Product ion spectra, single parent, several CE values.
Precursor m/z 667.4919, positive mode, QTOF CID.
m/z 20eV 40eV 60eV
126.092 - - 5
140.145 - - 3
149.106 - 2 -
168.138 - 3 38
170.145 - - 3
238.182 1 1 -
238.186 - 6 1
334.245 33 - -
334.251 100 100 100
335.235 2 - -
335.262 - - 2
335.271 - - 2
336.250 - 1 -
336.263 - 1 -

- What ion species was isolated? [2M+H]+
- Which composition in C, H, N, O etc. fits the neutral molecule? C19H31N3O2
- Annotation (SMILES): Cc1c(C2OCCC2C(=O)N2CCCC(C(C)(C)C)C2)cnn1C
